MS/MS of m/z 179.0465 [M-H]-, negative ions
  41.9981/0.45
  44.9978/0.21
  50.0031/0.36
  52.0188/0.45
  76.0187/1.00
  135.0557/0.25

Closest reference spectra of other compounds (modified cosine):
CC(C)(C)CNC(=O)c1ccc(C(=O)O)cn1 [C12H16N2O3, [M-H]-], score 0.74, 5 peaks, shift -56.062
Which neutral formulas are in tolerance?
C8H8N2O3 (+1.6 ppm), C6H10F2N2S (+2.8 ppm), C5H9FN2O4 (-4.8 ppm)
Proposed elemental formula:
C8H8N2O3
Give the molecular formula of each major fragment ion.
76.0187 C5H2N-; 44.9978 CHO2-; 41.9981 CNO-
Which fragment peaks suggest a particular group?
41.9981 = cyanate
Structure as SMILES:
CNC(=O)c1ccc(C(=O)O)cn1
Which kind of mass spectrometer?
Orbitrap ID-X
Energy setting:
NCE 60%
